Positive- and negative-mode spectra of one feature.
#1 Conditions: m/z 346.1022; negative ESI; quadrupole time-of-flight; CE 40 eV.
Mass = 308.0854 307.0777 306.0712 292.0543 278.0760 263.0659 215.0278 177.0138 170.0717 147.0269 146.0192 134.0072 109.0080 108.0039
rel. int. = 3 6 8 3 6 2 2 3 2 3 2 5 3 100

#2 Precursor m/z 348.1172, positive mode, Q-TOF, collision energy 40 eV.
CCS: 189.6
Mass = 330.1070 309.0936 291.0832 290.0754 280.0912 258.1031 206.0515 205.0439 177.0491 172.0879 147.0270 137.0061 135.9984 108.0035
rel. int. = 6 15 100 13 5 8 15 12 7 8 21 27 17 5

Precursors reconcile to 347.1095 from 346.1022 as [M-H]-; 347.1099 from 348.1172 as [M+H]+.
{"formula": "C20H17N3OS", "fragments": "from the [M-H]- precursor, 307.0777 C17H13N3OS-, 306.0712 C17H12N3OS-, 278.0760 C16H12N3S-, 134.0072 C7H4NS-, 108.0039 C6H4S-", "smiles": "C#CCSc1cccc(C(=O)Nc2nn(-c3ccccc3)cc2C)c1"}
